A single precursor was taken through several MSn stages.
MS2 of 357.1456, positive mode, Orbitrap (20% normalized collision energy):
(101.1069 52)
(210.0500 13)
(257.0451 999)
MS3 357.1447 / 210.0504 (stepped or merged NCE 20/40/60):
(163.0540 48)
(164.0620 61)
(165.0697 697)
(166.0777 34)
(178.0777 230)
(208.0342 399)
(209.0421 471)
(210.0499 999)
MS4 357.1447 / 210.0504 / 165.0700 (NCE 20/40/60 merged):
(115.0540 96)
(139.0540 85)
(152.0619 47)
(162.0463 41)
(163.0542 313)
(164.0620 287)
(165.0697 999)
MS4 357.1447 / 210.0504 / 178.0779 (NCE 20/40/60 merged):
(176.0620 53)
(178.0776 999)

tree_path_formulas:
C20H25N2S2+, minus C6H15N2S gives C14H10S+, minus CHS gives C13H9+
C20H25N2S2+, minus C6H15N2S gives C14H10S+, minus S gives C14H10+
Which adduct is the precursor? [M+H]+. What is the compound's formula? C20H24N2S2. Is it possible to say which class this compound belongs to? Dibenzothiepins. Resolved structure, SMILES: CSc1ccc2c(c1)C(N1CCN(C)CC1)Cc1ccccc1S2. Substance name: methiothepin.
